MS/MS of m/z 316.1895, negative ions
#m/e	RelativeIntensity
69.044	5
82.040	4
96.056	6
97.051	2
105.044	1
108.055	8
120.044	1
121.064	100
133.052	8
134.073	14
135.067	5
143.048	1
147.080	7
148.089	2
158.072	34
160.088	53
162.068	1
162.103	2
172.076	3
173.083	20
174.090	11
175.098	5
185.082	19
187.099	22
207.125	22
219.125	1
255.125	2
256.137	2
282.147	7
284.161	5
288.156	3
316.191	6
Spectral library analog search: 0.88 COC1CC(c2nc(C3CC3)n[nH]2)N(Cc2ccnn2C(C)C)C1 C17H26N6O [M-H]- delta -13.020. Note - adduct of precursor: [M-H]-. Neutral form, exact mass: 317.1964. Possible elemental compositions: C15H23N7O (+1.2 ppm), C12H24FN7O2 (-2.4 ppm), C15H31N3S2 (+2.6 ppm), C20H25F2N (+4.0 ppm), C12H27N7OS (-9.5 ppm); 16 CHNOPSFCl formulas within 10 ppm. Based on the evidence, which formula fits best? C15H23N7O. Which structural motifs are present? methoxy; tertiary amine; pyrrolidine. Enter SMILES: COC1CC(c2nc(C3CC3)n[nH]2)N(Cc2ncnn2CC)C1. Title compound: 3-cyclopropyl-5-[(2S,4R)-1-[(1-ethyl-1H-1,2,4-triazol-5-yl)methyl]-4-methoxypyrrolidin-2-yl]-1H-1,2,4-triazole. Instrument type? Bruker timsTOF Pro 2. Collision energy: 40 eV. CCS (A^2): 188.8.
